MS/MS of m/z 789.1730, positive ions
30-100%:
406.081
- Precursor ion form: [2M+Na]+
- What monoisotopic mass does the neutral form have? 383.0915
- Molecular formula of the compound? C17H16F3N3O2S
- What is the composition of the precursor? C34H32F6N6NaO4S2+
- Which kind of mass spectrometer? Bruker timsTOF Pro 2
- Collision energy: 60 eV
- CCS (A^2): 261.9
